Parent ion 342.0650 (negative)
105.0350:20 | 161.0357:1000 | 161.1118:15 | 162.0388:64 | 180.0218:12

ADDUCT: [M-H]-
FORMULA: C17H14ClN3O3
SMILES: O=C(CCn1[nH]c(=O)c2ccccc2c1=O)Nc1cccc(Cl)c1
NAME: N-(3-chlorophenyl)-3-(1,4-dioxo-1,2,3,4-tetrahydrophthalazin-2-yl)propanamide
INSTRUMENT: Bruker timsTOF Pro 2
COLLISION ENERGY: 20/40/60 eV combined
CCS: 178.0
